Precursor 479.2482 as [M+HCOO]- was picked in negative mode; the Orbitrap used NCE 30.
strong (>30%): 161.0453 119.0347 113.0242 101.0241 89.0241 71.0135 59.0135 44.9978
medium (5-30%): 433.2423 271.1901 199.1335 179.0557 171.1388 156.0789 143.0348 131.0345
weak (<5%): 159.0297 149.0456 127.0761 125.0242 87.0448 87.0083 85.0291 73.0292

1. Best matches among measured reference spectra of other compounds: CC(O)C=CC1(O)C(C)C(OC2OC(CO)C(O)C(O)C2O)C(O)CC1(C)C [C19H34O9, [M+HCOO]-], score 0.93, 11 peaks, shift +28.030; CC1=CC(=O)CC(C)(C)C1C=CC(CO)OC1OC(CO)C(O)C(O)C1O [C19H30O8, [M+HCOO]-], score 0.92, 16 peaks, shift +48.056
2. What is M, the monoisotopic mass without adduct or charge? 434.2516
3. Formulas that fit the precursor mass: C22H39FO5S (-0.5 ppm), C21H38O9 (-3.7 ppm), C15H37ClF2N8S (-4.3 ppm), C18H32F6N4O (+4.5 ppm); 43 CHNOPSFCl formulas within 5 ppm
4. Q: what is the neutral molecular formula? C21H38O9
5. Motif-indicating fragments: 113.0242 = hexuronic-acid or hexose ring fragment, 59.0135 = acetate or sugar cross-ring ion
6. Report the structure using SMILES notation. OC1(CCC(C)C)C(=O)C(C)(C)C(OC2OC(CO)C(O)C(O)C2O)C(C)(C)C1O
